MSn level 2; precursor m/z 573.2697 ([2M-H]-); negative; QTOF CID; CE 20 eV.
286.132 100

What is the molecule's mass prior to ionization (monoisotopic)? 287.1382
Formula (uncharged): C14H17N5O2
What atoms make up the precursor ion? C28H33N10O4-
